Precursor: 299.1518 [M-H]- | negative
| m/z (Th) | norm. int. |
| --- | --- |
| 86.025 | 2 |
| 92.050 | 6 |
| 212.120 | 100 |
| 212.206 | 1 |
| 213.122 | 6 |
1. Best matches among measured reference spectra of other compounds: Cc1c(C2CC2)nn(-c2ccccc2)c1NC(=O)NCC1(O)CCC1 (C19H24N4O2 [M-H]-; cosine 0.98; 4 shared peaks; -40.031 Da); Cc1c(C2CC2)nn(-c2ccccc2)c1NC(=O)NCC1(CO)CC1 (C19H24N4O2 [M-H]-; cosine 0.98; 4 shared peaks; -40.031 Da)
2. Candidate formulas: C16H20N4O2 (+1.5 ppm), C11H26FN2O4P (-7.8 ppm), C10H25ClN4O4 (+8.8 ppm); 26 CHNOPSFCl formulas within 10 ppm
3. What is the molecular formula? C16H20N4O2
4. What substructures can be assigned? alcohol, urea, benzene ring, pyrazole
5. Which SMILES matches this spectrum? Cc1c(C2CC2)nn(-c2ccccc2)c1NC(=O)NCCO
6. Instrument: Bruker timsTOF Pro 2
7. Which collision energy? stepped 20/40/60 eV
8. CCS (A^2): 177.4
